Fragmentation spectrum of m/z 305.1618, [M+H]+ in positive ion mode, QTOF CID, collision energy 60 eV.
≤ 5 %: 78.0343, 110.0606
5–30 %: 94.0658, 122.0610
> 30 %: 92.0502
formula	C15H20N4O3
smiles	COc1ncccc1CN1CCOC(C)C1c1nc(C)no1
